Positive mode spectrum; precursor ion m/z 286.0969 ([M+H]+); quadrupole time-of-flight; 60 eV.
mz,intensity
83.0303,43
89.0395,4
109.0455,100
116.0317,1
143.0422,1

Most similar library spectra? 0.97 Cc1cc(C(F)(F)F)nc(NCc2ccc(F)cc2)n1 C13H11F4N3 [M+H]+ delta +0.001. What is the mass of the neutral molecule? 285.0889. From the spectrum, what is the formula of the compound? C13H11F4N3. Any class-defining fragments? 109.0455 = fluorobenzyl. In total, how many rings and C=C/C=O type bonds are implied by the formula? 8. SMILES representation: Cc1cc(C(F)(F)F)nc(NCc2cccc(F)c2)n1. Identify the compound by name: N-[(3-fluorophenyl)methyl]-4-methyl-6-(trifluoromethyl)pyrimidin-2-amine.
